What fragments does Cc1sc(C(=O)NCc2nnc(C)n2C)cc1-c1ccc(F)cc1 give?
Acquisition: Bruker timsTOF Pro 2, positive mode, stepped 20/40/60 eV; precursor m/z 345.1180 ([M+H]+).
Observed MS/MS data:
mz;Abund
219.028;999
345.118;443
147.061;381
110.071;82
221.025;59
146.053;52
127.055;39
191.033;26
98.072;20
CCS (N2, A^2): 189.7
